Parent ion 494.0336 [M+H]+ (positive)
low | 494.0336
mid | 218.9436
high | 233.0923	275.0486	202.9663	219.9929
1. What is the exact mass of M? 493.0266
2. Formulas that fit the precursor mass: C21H17Cl2N3O5S (-0.6 ppm), C14H16ClF4N5O4S2 (-1.0 ppm), C23H13ClF4NO3P (+1.1 ppm), C21H13ClN7O2PS (-2.9 ppm), C14H7F4N7O9 (+4.4 ppm); 249 CHNOPSFCl formulas within 5 ppm
3. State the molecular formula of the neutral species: C21H17Cl2N3O5S
4. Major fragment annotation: 275.0486 C13H11N2O3S+, 233.0923 C12H13N2O3+, 202.9663 C8H5Cl2O2+
5. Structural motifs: amide, methoxy, aniline nitrogen, benzene ring, furan, aryl chloride
6. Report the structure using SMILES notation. COc1ccc(NC(=O)c2ccco2)cc1NC(=S)NC(=O)c1cc(Cl)cc(Cl)c1OC
7. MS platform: Orbitrap ID-X
8. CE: NCE 20
